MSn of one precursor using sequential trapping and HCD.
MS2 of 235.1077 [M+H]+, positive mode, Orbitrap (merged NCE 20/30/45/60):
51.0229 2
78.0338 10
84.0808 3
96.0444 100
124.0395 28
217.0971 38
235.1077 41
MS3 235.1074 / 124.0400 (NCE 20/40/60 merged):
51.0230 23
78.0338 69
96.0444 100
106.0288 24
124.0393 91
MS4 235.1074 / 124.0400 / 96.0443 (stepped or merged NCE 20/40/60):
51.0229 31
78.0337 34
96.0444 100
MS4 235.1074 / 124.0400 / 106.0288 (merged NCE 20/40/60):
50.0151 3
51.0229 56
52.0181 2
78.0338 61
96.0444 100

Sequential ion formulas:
C12H15N2O3+, minus C6H9NO gives C6H6NO2+, minus CO gives C5H6NO+
C12H15N2O3+, minus C6H9NO gives C6H6NO2+, minus H2O gives C6H4NO+
1. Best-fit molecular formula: C12H14N2O3
2. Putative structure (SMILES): O=C(O)C1CCCN(C(=O)c2ccccn2)C1
